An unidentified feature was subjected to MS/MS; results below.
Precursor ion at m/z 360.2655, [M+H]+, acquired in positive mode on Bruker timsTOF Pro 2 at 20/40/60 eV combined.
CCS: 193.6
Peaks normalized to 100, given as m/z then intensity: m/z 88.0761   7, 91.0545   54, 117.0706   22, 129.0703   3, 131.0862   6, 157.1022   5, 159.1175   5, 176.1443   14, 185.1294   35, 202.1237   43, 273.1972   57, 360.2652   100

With [M+H]+ as the ion type, we get M = 360.2655 - 1.0073 = 359.2582.
Mass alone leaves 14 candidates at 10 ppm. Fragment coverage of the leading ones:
C21H33N3O2 +2.6 ppm, 100%
C11H31F2N9O2 +3.7 ppm, 51%
C14H30FN9O +6.9 ppm, 53%
The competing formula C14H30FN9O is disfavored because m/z 185.1294, explained by C21H33N3O2 as C9H17N2O2+, is not a subformula ion of it.
Best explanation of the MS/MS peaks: C21H33N3O2 (+2.6 ppm, RDBE 7).
Key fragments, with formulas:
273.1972 C17H25N2O+, loss of morpholine (C4H9NO)
202.1237 C13H16NO+, loss of C8H18N2O
185.1294 C9H17N2O2+, loss of C12H17N
176.1443 C12H18N+, loss of C9H16N2O2
157.1022 C12H13+, loss of C9H21N3O2
131.0862 C10H11+, loss of C11H23N3O2
117.0706 C9H9+, loss of C12H25N3O2
91.0545 C7H7+, loss of C14H27N3O2; benzyl/tropylium
88.0761 C4H10NO+, loss of C17H24N2O
Product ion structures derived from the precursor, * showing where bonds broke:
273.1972 *C(C)(C)CNC(=O)N1CCC(Cc2ccccc2)CC1
202.1237 *C(=O)N1CCC(Cc2ccccc2)CC1
185.1294 *C(=O)NCC(C)(C)N1CCOCC1
176.1443 *N1CCC(Cc2ccccc2)CC1
These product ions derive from CC(C)(CNC(=O)N1CCC(Cc2ccccc2)CC1)N1CCOCC1, molecular formula C21H33N3O2.
